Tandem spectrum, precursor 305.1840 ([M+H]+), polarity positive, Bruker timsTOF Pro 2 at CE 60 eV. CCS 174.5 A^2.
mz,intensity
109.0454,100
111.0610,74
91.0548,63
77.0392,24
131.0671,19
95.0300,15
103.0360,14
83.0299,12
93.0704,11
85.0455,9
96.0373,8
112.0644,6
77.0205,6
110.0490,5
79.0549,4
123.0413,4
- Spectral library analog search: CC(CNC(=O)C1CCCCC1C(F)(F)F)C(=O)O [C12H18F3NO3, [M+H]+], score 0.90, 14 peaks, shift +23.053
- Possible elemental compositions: C15H23F3N2O (+1.6 ppm), C12H24F4N2O2 (-2.2 ppm), C12H25ClN6O (-3.7 ppm); 15 CHNOPSFCl formulas within 10 ppm
- What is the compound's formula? C15H23F3N2O
- Give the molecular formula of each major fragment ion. 131.0671 C7H9F2+, 111.0610 C7H8F+, 91.0548 C7H7+
- Can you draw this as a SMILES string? NC1CC2CC(C(=O)NCC3(C(F)(F)F)CCCC3)CC12
- Annotated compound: 6-amino-N-{[1-(trifluoromethyl)cyclopentyl]methyl}bicyclo[3.2.0]heptane-3-carboxamide
